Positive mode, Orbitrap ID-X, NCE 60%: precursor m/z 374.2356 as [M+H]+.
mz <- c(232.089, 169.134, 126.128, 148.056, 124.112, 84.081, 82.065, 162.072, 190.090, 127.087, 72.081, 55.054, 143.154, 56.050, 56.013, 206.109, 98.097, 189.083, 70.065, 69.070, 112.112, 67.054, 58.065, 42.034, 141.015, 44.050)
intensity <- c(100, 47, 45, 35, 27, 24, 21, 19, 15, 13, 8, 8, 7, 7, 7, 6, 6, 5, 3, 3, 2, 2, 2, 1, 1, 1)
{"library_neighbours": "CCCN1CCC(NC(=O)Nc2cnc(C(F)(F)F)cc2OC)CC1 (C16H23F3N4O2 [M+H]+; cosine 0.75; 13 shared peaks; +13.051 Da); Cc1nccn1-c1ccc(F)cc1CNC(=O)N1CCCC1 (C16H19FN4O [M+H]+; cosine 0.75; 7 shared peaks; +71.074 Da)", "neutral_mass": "373.2278", "candidate_formulas": "C20H28FN5O (+1.4 ppm), C12H32FN7O3S (+3.2 ppm), C14H30F3N5O3 (-4.7 ppm); 15 CHNOPSFCl formulas within 5 ppm", "formula": "C20H28FN5O", "fragments": "232.089 C12H11FN3O+, 169.134 C9H17N2O+, 126.128 C8H16N+, 124.112 C8H14N+, 84.081 C5H10N+", "smiles": "CCCN1CCC(CNC(=O)NCc2ccc(-n3ccnc3C)c(F)c2)C1"}
